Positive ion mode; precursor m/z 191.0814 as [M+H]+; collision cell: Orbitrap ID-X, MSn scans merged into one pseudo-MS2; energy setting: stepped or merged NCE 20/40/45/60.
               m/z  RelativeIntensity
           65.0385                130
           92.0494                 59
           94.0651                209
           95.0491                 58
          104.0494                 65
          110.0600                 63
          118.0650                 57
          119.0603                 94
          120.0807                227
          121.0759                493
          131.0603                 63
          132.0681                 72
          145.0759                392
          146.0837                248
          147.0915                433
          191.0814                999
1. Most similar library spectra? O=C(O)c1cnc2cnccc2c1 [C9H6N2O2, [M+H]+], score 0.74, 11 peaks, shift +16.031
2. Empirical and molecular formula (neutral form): C10H10N2O2
3. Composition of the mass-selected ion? C10H11N2O2+
4. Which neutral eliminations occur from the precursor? CO2 (carbon dioxide) to 147.0915; CH2O2 (formic acid (or H2O + CO)) to 145.0759
5. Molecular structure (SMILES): Cc1nn2c(C)cccc2c1C(=O)O
6. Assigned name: 2,7-dimethylpyrazolo[1,5-a]pyridine-3-carboxylic acid
